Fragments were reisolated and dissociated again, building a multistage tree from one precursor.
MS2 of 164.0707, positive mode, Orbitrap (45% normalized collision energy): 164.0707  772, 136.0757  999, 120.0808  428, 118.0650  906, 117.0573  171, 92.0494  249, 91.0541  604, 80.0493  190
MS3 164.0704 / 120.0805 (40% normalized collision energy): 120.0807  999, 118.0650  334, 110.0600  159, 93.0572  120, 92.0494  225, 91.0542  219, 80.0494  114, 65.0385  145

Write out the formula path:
C9H10NO2+, minus CO2 gives C8H10N+
{"adduct": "[M+H]+", "formula": "C9H9NO2", "name": "5-cyclopropylnicotinic acid", "smiles": "O=C(O)c1cncc(C2CC2)c1"}
